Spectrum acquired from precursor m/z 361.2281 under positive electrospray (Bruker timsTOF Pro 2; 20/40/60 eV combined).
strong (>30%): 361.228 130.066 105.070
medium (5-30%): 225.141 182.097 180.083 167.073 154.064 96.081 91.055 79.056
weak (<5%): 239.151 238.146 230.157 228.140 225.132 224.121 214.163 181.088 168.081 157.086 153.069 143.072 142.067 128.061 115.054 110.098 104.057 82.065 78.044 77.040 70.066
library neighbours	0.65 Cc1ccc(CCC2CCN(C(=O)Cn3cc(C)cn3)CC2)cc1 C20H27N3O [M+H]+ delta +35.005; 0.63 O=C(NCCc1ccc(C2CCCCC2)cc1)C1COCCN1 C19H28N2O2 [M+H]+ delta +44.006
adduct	[M+H]+
formula	C24H28N2O
fragments	225.141 C15H17N2+, 182.097 C13H12N+, 180.083 C13H10N+, 130.066 C9H8N+, 105.070 C8H9+
smiles	CC(c1ccccc1)C(O)CN1CCC(c2ccnc3ccccc23)CC1
